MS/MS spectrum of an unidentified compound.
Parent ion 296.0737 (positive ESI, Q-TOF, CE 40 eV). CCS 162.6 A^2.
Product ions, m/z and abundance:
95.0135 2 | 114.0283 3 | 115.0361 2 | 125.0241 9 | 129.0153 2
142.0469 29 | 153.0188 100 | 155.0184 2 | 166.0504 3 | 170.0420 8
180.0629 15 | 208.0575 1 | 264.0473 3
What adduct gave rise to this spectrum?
[M+H]+
From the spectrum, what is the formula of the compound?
C14H11F2NO4
Molecular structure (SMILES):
COC(=O)c1ccc(C(=O)N(C)c2ccc(F)c(F)c2)o1
Can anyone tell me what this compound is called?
methyl 5-[(3,4-difluorophenyl)(methyl)carbamoyl]furan-2-carboxylate
